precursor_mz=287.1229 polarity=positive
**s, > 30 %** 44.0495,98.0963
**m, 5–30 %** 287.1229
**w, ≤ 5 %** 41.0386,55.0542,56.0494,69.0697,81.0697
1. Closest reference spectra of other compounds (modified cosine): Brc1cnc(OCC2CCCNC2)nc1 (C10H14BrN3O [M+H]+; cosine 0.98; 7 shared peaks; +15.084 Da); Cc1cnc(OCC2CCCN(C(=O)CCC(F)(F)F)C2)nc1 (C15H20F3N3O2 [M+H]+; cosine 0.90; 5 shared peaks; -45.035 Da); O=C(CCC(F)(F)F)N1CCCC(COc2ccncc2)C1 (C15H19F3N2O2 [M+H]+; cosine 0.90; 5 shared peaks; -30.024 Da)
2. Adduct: [M+H]+
3. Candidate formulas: C15H23ClOS (-0.7 ppm), C13H19FN2O2S (+1.7 ppm), C12H24ClFO2S (-4.7 ppm); 17 CHNOPSFCl formulas within 5 ppm
4. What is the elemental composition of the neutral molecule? C13H19FN2O2S
5. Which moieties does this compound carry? secondary amine; sulfonamide; benzene ring; aryl fluoride
6. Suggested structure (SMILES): CN(C1CCCNCC1)S(=O)(=O)c1cccc(F)c1
7. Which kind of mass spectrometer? Orbitrap ID-X, MSn scans merged into one pseudo-MS2
8. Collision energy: NCE 20/30/40/60 merged
